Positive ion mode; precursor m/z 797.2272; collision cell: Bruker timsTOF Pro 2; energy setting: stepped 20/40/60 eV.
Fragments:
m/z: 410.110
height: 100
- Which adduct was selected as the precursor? [2M+Na]+
- State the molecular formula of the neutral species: C20H16F3N3O2
